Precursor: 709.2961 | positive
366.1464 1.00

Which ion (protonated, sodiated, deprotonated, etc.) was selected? [2M+Na]+. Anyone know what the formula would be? C18H21N3O4. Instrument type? Bruker timsTOF Pro 2. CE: 60 eV. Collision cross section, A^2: 265.3.
